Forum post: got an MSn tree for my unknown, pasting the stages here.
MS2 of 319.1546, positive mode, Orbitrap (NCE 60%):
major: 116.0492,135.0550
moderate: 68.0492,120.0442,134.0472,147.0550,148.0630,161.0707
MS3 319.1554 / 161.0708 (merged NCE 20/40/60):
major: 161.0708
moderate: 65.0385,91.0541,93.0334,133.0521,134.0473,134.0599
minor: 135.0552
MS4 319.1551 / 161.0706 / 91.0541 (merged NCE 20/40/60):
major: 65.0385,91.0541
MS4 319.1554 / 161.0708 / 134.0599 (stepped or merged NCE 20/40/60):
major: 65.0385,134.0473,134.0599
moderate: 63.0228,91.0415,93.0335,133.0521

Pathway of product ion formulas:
C19H19N4O+, minus C10H10N2 gives C9H9N2O+, minus C2H2N2O gives C7H7+
C19H19N4O+, minus C10H10N2 gives C9H9N2O+, minus CHN gives C8H8NO+
ADDUCT: [M+H]+
FORMULA: C19H18N4O
SMILES: N#Cc1cccc(CN2CCN(c3nc4ccccc4o3)CC2)c1
